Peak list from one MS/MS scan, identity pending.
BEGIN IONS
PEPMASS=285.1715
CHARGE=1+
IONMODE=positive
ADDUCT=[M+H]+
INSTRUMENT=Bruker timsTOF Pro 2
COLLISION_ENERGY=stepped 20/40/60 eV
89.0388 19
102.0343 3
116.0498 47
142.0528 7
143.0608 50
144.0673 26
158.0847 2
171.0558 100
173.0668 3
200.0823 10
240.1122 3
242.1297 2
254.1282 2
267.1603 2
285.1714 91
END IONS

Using [M+H]+, the arithmetic 285.1715 - 1.0073 gives 284.1642 Da for M.
Got 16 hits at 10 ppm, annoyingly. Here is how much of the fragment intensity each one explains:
C8H22ClFN8 +0.8 ppm, 41%
C16H20N4O +1.8 ppm, 88%
C9H17FN10 +7.2 ppm, 30%
Discriminating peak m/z 267.1603: C16H20N4O explains as C16H19N4+; C8H22ClFN8 has no candidate.
The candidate C16H20N4O wins on explained fragment intensity; error +1.8 ppm, RDBE 9.
Observed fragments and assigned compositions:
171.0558 C10H7N2O+, loss of C6H14N2
144.0673 C9H8N2+, loss of C7H13N2O
143.0608 C9H7N2+, loss of C7H14N2O
116.0498 C8H6N+, loss of C8H15N3O
89.0388 C7H5+, loss of C9H16N4O
Substructures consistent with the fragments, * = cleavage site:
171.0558 *C(=O)c1ccc(-n2ccnc2)cc1
144.0673 *c1ccc(-n2ccnc2)cc1
143.0608 *c1ccc(-n2ccnc2)cc1
ID: CNCC1CCN(C(=O)c2ccc(-n3ccnc3)cc2)C1  FORMULA: C16H20N4O
